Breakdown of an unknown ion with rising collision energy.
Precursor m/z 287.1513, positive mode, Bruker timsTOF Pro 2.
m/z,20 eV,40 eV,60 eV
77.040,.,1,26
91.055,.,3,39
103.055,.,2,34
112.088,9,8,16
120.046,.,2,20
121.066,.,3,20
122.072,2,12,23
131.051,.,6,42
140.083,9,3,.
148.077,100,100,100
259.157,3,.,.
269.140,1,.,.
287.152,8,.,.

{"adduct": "[M+H]+", "fragments": "148.077 C9H10NO+; 131.051 C9H7O+; 122.072 C6H8N3+; 121.066 C8H9O+; 120.046 C7H6NO+; 112.088 C5H10N3+; 103.055 C8H7+; 91.055 C7H7+", "formula": "C15H18N4O2", "smiles": "Cc1cc(NC(=O)C2NCCOc3ccccc32)nn1C"}
